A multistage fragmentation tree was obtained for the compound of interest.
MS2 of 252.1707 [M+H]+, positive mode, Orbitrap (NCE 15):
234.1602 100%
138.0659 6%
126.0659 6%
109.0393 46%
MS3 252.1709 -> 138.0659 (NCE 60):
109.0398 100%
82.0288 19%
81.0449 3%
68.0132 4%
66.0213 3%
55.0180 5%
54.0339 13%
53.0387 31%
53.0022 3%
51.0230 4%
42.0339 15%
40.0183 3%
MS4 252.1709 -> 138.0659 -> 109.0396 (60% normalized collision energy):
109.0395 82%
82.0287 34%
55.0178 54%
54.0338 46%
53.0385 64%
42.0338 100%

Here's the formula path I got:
C13H22N3O2+ -(C7H14O)-> C6H8N3O+ -(CH3N)-> C5H5N2O+
Question: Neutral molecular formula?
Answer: C13H21N3O2
Question: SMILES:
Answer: Cn1cc(C(=O)NCC2(O)CCCCCC2)cn1
